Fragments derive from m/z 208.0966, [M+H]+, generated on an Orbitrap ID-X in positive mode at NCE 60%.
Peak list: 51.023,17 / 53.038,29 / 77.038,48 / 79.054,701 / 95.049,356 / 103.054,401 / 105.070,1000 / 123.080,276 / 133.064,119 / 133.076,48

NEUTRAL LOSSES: C2H5NO2 (glycine) to 133.064
FORMULA: C11H13NO3
SMILES: Cc1cc(C)cc(C(=O)NCC(=O)O)c1
